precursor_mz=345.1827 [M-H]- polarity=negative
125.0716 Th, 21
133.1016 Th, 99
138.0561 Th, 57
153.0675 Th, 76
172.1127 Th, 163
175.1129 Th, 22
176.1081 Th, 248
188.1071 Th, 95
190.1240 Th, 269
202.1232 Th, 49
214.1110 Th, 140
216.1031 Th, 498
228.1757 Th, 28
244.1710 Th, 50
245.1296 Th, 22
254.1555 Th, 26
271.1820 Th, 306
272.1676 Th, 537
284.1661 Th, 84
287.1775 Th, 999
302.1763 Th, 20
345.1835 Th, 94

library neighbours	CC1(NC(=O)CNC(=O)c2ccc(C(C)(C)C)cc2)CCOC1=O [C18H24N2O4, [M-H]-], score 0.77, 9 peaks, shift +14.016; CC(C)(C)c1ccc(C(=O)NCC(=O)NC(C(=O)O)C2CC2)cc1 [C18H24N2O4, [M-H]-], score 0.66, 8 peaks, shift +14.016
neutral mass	346.1893
formula	C19H26N2O4
precursor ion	C19H25N2O4-
fragments	287.1775 C17H23N2O2-; 272.1676 C17H22NO2-; 271.1820 C17H23N2O-; 216.1031 C13H14NO2-; 190.1240 C12H16NO-; 176.1081 C11H14NO-; 172.1127 C12H14N-; 133.1016 C10H13-
rdbe	8
smiles	CC(C)(C)c1ccc(C(=O)NCC(=O)NC2C(=O)OCC2(C)C)cc1
instrument	Bruker timsTOF Pro 2
collision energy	40 eV
ccs	196.3
